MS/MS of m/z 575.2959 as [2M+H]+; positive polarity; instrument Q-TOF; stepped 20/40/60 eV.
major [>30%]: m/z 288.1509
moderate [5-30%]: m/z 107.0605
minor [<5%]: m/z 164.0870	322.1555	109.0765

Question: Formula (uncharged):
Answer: C16H18FN3O
Question: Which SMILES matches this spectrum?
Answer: O=C(CCc1ccccc1F)N(C)Cc1ccc(N)nc1
Question: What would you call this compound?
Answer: N-[(6-aminopyridin-3-yl)methyl]-3-(2-fluorophenyl)-N-methylpropanamide
